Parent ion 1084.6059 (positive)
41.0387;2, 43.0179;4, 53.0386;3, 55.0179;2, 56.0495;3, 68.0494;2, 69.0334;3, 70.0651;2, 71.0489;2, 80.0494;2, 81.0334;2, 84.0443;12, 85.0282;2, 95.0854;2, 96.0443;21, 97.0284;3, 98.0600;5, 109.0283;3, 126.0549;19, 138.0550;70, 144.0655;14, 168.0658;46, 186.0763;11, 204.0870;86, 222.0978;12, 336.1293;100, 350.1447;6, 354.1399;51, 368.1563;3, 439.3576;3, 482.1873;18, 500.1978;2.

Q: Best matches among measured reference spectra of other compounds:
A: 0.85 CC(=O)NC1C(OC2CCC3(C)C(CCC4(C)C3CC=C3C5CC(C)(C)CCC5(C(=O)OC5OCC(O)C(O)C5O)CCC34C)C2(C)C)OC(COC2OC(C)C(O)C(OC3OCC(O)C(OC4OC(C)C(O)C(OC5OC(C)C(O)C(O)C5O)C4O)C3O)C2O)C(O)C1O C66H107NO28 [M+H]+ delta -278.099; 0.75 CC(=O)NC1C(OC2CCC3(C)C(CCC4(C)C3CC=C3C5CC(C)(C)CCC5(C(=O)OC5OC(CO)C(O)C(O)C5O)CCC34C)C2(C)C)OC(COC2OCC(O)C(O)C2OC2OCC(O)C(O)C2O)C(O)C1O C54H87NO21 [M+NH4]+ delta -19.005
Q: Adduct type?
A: [M+H]+
Q: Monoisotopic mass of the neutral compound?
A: 1083.5978
Q: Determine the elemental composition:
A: C55H89NO20
Q: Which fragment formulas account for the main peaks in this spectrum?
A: 482.1873 C19H32NO13+; 204.0870 C8H14NO5+; 98.0600 C5H8NO+; 96.0443 C5H6NO+; 84.0443 C4H6NO+; 69.0334 C4H5O+; 53.0386 C4H5+; 43.0179 C2H3O+
Q: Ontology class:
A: Lipids and lipid-like molecules > Prenol lipids > Terpene glycosides
Q: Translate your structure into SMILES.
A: C(C)(=O)NC1C(OC2CCC3(C)C(CCC4(C)C3CC=C3C5CC(C)(C)CCC5(C(=O)OC5OCC(O)C(O)C5O)CCC34C)C2(C)C)OC(COC2OC(C)C(O)C(OC3OC(C)C(O)C(O)C3O)C2O)C(O)C1O
Q: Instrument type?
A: Orbitrap ID-X, MSn scans merged into one pseudo-MS2
Q: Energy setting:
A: stepped or merged NCE 15/20/40/60
